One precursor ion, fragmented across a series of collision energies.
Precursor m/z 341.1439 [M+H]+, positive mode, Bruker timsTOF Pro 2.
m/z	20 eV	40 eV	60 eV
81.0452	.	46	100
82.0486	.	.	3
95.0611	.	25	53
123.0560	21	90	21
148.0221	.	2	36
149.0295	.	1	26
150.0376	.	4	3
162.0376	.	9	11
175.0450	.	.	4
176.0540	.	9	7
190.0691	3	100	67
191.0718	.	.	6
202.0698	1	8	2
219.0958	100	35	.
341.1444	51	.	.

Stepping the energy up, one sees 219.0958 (C12H15N2S+) lose its lead to 81.0452 (C4H5N2+).
Top-ranked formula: C18H20N4OS. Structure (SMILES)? O=C(CCc1c[nH]cn1)N1CCCC(c2nc3ccccc3s2)C1.
